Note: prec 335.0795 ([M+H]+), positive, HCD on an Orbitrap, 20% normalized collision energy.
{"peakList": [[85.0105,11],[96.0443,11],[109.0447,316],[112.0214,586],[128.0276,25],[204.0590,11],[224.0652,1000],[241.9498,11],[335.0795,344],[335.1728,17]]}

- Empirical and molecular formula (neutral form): C15H15FN4S2
- Precursor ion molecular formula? C15H16FN4S2+
- Which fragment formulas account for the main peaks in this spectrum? 224.0652 C10H11FN3S+, 112.0214 C5H6NS+, 109.0447 C7H6F+
- What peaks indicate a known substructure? 109.0447 = fluorobenzyl
- In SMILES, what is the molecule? Cc1nnc(SCc2ccccc2F)n1NCc1cccs1
